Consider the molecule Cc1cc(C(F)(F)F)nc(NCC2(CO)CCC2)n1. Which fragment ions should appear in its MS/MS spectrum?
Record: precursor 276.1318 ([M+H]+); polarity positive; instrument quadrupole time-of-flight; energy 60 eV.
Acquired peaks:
m/z 67.029, Int. 0.43
m/z 77.039, Int. 0.68
m/z 79.055, Int. 0.86
m/z 81.070, Int. 0.41
m/z 91.011, Int. 0.41
m/z 108.056, Int. 1.00
m/z 116.031, Int. 0.82
m/z 131.043, Int. 0.87
m/z 141.027, Int. 0.36
m/z 143.042, Int. 0.54
m/z 158.053, Int. 0.61
m/z 161.033, Int. 0.35
CCS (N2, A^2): 159.2
